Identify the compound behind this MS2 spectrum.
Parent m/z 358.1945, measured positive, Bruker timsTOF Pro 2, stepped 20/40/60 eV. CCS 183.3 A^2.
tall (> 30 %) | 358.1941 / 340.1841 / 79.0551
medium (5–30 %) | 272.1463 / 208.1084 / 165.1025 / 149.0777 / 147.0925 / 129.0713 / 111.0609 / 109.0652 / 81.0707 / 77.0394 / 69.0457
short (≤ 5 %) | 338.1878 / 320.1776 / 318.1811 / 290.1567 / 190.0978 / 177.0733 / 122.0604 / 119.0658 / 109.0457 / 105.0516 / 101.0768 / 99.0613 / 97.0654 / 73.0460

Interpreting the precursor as [M+H]+ gives M = 358.1945 - 1.0073, i.e. 357.1872 Da.
Formula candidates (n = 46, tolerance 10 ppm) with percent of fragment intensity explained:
C12H23N9O4 -0.2 ppm, 89%
C10H25F2N9OS +0.4 ppm, 91%
C17H25F2N3O3 +2.3 ppm, 97%
C20H24FN3O2 +5.5 ppm, 92%
Evidence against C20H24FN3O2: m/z 177.0733 is matched only by C8H11F2O2+ from C17H25F2N3O3.
Final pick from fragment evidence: C17H25F2N3O3, at +2.3 ppm, RDBE 6.
Taking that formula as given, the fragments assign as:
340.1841 C17H24F2N3O2+, loss of water (H2O)
208.1084 C10H14N3O2+, loss of C7H12F2O
165.1025 C9H13N2O+, loss of C8H13F2NO2
149.0777 C7H11F2O+, loss of C10H15N3O2
129.0713 C7H10FO+, loss of C10H16FN3O2
111.0609 C7H8F+, loss of C10H18FN3O3
109.0652 C7H9O+, loss of C10H17F2N3O2
81.0707 C6H9+, loss of C11H17F2N3O3
69.0457 C3H5N2+, loss of C14H21F2NO3
Fragmentation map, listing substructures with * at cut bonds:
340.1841 *C1CC(Cn2cccn2)CC1NC(=O)C1(C(C)(F)F)CCOCC1
208.1084 *C(=O)NC1CC(Cn2cccn2)CC1O
165.1025 *C1CC(Cn2cccn2)CC1O
149.0777 *C1(C(C)(F)F)CCOCC1
We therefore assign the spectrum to CC(F)(F)C1(C(=O)NC2CC(Cn3cccn3)CC2O)CCOCC1, a compound of formula C17H25F2N3O3.
